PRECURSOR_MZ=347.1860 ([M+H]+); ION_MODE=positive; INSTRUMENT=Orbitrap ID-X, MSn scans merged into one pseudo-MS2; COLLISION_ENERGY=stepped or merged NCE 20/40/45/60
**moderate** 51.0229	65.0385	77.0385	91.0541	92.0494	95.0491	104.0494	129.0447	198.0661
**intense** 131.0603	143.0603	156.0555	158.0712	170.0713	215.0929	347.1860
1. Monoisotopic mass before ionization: 346.1794
2. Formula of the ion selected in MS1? C21H23N4O+
3. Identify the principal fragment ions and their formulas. 215.0929 C11H11N4O+; 158.0712 C9H8N3+; 156.0555 C9H6N3+; 143.0603 C9H7N2+; 131.0603 C8H7N2+
4. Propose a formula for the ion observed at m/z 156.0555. C9H6N3+
5. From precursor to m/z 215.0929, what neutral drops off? C10H12
6. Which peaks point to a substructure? 91.0541 = benzyl/tropylium; 77.0385 = phenyl
7. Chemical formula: C21H22N4O
8. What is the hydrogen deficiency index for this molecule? 13
9. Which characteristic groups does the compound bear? benzene ring; imidazole
10. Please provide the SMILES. CC(CCc1ccccc1)N1CC(O)=C(c2nc3ccccc3[nH]2)C1=N
